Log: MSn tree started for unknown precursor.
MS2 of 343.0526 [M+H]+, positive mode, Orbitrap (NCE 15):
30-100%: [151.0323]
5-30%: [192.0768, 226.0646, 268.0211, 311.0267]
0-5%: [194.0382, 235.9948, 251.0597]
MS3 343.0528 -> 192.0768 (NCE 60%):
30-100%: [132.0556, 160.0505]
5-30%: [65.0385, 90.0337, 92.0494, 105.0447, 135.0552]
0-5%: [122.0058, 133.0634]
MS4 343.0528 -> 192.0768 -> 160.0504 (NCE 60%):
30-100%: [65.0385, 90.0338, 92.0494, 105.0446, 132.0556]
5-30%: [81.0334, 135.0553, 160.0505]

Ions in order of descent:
C12H15N4O4S2+ -(C3H5NO2S2)-> C9H10N3O2+ -(CH4O)-> C8H6N3O+
{"formula": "C12H14N4O4S2", "class": "Benzenoids > Benzene and substituted derivatives", "smiles": "COC(=O)N=C(S)Nc1ccccc1NC(S)=NC(=O)OC", "name": "dimethyl 4,4-o-phenylene-bis (3-thiophanate)"}
